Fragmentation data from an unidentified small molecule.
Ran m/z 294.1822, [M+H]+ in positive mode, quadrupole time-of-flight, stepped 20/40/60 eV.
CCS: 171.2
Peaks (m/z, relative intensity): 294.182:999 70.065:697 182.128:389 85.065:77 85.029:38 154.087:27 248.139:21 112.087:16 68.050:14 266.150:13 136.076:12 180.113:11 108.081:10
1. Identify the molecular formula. C15H23N3O3
2. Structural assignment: CCOC1CC1C(=O)N1CCCC1c1noc(C(C)C)n1
